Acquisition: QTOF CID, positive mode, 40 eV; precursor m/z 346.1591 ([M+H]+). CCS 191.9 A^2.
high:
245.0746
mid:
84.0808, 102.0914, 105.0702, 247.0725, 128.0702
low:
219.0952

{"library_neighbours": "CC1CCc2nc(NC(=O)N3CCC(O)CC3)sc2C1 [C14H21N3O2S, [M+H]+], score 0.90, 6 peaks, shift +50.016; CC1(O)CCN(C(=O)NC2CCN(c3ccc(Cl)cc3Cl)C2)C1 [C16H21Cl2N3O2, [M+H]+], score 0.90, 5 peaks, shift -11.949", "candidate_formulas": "C14H26ClF2NO4 (-0.1 ppm), C16H17F2N7 (+1.4 ppm), C18H23N3O2S (+2.1 ppm), C10H27N5O4S2 (+4.0 ppm), C20H21F2NO2 (-6.4 ppm); 59 CHNOPSFCl formulas within 10 ppm", "formula": "C18H23N3O2S", "precursor_ion": "C18H24N3O2S+", "smiles": "Cc1cccc(Cc2sc(NC(=O)N3CCC(O)CC3)nc2C)c1"}
